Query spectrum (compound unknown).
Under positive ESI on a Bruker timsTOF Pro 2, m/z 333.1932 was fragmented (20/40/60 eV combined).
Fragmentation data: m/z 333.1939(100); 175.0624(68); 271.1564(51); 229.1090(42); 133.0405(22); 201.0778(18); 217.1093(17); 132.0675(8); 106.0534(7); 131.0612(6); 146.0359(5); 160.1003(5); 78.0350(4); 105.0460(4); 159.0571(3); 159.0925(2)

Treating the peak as [M+H]+ leaves a neutral of 333.1932 - 1.0073 = 332.1859 Da.
25 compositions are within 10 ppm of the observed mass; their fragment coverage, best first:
C17H24N4O3 +3.3 ppm, 97%
C14H26ClFN6 -9.7 ppm, 92%
C15H21FN8 -4.2 ppm, 85%
Most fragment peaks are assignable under C17H24N4O3, so it is kept (+3.3 ppm, RDBE 8).
Annotated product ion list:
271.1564 C15H19N4O+, loss of C2H6O2
229.1090 C12H13N4O+, loss of C5H12O2
217.1093 C11H13N4O+, loss of C6H12O2
201.0778 C10H9N4O+, loss of C7H16O2
175.0624 C8H7N4O+, loss of C9H18O2
160.1003 C10H12N2+, loss of C7H13N2O3
146.0359 C7H4N3O+, loss of C10H21NO2
131.0612 C8H7N2+, loss of C9H18N2O3
106.0534 C6H6N2+, loss of C11H19N2O3
Substructures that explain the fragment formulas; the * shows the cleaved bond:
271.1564 *C1CCN(c2cc(-c3nc(C(C)C)no3)ccn2)CC1
201.0778 *N(*)c1cc(-c2nc(C(C)C)no2)ccn1
160.1003 *c1ccnc(N2CCC(*)CC2)c1
146.0359 *c1cc(-c2nc(*)no2)ccn1
Structure: N1(c2cc(-c3nc(C(C)C)no3)ccn2)CCC(OCCO)CC1 (C17H24N4O3).
